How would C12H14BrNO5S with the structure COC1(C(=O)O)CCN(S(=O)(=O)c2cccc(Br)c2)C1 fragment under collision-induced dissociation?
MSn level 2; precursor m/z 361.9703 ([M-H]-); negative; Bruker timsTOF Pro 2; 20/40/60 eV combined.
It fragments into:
78.918 <34>;
218.912 <15>;
233.923 <18>;
317.980 <100>;
361.969 <23>
CCS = 187.4
